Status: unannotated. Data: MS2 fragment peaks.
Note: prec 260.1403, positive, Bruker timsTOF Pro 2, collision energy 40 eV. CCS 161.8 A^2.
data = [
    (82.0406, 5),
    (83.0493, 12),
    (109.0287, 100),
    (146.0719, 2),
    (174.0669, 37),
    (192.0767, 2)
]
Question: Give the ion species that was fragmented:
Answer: [M+H]+
Question: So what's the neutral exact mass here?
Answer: 259.1321
Question: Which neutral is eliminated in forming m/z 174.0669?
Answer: C5H10O
Question: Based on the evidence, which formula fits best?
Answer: C14H17N3O2
Question: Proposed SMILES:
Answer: c1coc(C)c1C(=O)Nc1ccnn1C1CCCC1
